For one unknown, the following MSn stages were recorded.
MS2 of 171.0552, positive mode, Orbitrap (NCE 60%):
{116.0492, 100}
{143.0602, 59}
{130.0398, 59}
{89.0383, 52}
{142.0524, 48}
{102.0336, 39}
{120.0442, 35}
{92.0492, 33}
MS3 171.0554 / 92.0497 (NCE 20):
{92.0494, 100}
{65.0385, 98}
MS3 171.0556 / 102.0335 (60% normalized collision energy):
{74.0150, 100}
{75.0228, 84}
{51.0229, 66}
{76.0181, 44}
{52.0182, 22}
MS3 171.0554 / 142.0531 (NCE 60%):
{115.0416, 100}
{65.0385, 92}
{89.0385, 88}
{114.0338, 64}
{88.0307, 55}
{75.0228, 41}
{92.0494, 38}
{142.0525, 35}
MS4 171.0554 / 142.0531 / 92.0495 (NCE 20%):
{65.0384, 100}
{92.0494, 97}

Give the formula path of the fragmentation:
C10H7N2O+, minus CHO gives C9H6N2+
- What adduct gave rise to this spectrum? [M+H-H2O]+
- Predicted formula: C10H8N2O2
- State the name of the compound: 2-(1H-imidazol-2-yl)benzoic acid
- Proposed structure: O=C(O)c1ccccc1-c1ncc[nH]1
